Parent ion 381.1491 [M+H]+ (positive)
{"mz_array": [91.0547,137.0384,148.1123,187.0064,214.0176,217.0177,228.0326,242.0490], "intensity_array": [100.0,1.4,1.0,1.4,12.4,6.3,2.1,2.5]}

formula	C18H24N2O5S
fragments	217.0177 C8H9O5S+, 214.0176 C8H8NO4S+, 91.0547 C7H7+
smiles	COC(=O)c1c(C)oc(C)c1S(=O)(=O)N(CCCN)Cc1ccccc1
name	methyl 4-[(3-aminopropyl)(benzyl)sulfamoyl]-2,5-dimethylfuran-3-carboxylate
instrument	Bruker timsTOF Pro 2
collision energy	40 eV
